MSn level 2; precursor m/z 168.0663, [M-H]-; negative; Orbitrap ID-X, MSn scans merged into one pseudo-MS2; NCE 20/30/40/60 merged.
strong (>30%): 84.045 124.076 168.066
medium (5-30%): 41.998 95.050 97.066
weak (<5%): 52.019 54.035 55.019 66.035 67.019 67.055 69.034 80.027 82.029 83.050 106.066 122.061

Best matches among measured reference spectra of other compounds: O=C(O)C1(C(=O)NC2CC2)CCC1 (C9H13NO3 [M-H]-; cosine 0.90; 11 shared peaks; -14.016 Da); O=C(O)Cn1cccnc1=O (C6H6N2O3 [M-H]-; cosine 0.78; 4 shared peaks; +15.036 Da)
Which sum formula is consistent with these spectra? C8H11NO3
Which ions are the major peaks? 124.076 C7H10NO-; 106.066 C7H8N-; 95.050 C6H7O-; 84.045 C4H6NO-; 54.035 C3H4N-; 52.019 C3H2N-; 41.998 CNO-
SMILES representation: O=C(O)C1(C(=O)NC2CC2)CC1
